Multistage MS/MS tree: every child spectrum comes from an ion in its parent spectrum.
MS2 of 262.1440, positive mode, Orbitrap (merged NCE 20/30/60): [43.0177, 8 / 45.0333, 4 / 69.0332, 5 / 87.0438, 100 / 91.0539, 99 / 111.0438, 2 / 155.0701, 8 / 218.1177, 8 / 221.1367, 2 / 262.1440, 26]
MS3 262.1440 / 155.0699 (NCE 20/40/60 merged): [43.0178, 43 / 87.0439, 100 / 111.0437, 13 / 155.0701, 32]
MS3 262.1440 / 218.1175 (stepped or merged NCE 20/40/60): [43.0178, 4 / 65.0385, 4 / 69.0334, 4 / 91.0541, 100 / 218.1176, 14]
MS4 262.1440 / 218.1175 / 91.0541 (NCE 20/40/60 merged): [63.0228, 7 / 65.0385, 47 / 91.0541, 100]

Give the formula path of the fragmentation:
C15H20NO3+, minus C7H9N gives C8H11O3+
C15H20NO3+, minus C2H4O gives C13H16NO2+, minus C6H9NO2 gives C7H7+
- Ion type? [M+H]+
- Which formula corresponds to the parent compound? C15H19NO3
- Enter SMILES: CC1(C2(C(=O)NCc3ccccc3)CC2)OCCO1
